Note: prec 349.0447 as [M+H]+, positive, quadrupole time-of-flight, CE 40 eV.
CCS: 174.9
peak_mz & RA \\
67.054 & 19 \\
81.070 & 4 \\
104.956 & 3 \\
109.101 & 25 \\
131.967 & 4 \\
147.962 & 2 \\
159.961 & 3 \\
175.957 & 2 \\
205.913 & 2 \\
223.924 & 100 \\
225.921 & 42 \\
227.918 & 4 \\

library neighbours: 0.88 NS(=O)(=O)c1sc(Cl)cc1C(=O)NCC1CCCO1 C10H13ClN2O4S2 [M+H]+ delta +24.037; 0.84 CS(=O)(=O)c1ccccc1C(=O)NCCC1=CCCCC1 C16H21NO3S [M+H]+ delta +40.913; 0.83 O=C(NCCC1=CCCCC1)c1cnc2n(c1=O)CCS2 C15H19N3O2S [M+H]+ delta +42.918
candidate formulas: C21H13ClOS (-0.4 ppm), C13H8F4N2O5 (+1.4 ppm), C13H17ClN2O3S2 (+1.5 ppm), C12H9F4N4O2P (-7.2 ppm), C10H16F3N2O2PS2 (+9.0 ppm); 141 CHNOPSFCl formulas within 10 ppm
formula: C13H17ClN2O3S2
smiles: NS(=O)(=O)c1sc(Cl)cc1C(=O)NCCC1=CCCCC1
